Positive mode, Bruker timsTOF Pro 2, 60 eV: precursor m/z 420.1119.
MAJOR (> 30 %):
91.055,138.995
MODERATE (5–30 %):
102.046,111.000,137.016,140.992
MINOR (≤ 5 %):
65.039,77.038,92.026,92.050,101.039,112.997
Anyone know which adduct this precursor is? [M+H]+
Composition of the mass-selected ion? C23H19ClN3O3+
m/z 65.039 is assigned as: C5H5+
Lost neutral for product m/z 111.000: C17H15N3O3
Notable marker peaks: 91.055 = benzyl/tropylium; 77.038 = phenyl
Formula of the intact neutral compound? C23H18ClN3O3
Which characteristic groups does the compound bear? amide; benzene ring; aryl chloride
What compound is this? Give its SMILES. c1ccccc1CNC(=O)c1cccc(OCc2nnc(-c3ccc(Cl)cc3)o2)c1
